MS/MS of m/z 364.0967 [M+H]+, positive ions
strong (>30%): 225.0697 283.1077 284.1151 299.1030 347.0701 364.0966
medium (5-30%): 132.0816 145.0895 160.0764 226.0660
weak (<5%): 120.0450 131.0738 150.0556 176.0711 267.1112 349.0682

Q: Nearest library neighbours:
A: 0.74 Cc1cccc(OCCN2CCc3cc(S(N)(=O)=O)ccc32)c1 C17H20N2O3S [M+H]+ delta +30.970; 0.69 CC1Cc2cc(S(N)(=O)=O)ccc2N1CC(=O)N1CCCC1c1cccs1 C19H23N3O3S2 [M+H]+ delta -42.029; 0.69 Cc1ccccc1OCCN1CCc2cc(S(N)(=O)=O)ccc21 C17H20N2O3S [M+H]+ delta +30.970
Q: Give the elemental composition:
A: C16H17N3O5S
Q: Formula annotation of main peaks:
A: 347.0701 C16H15N2O5S+, 284.1151 C16H16N2O3+, 283.1077 C16H15N2O3+, 225.0697 C10H13N2O2S+, 160.0764 C10H10NO+, 150.0556 C8H8NO2+, 145.0895 C10H11N+, 132.0816 C9H10N+
Q: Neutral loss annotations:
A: H3N (ammonia) to 347.0701
Q: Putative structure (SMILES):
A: c1(OCCN2CCc3cc(S(N)(=O)=O)ccc32)ccccc1[N+](=O)[O-]
Q: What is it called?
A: 1-[2-(2-nitrophenoxy)ethyl]-2,3-dihydro-1H-indole-5-sulfonamide
Q: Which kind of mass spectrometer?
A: Bruker timsTOF Pro 2
Q: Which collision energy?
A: 20 eV
Q: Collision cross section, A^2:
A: 185.3
